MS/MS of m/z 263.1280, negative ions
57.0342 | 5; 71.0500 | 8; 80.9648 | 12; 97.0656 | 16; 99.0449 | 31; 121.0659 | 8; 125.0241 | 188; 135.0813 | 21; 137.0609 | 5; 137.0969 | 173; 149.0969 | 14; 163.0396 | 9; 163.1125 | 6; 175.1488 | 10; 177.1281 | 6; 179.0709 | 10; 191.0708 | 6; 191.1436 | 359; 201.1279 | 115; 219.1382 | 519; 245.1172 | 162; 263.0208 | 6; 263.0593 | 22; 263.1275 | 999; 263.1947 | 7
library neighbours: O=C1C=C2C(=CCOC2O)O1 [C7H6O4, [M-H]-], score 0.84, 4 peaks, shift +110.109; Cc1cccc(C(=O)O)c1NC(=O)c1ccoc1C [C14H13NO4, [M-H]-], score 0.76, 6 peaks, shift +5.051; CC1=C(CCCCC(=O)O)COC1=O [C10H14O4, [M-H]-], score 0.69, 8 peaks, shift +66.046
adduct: [M-H]-
neutral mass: 264.1362
candidate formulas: C10H21ClN4O2 (-0.1 ppm), C16H21FS (+1.8 ppm), C15H20O4 (-3.3 ppm); 6 CHNOPSFCl formulas within 5 ppm
formula: C15H20O4
neutral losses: H2O (water) to 245.1172; CO2 (carbon dioxide) to 219.1382
rdbe: 6
np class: Terpenoids > Sesquiterpenoids > Germacrane sesquiterpenoids
name: (9E)-11a-hydroxy-3,6,10-trimethyl-6,7,8,11-tetrahydro-4H-cyclodeca[b]furan-2,5-dione
smiles: CC1=CCCC(C)C(=O)CC2=C(C)C(=O)OC2(O)C1
main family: Zingiberaceae
instrument: Orbitrap ID-X
collision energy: 20% (normalized)
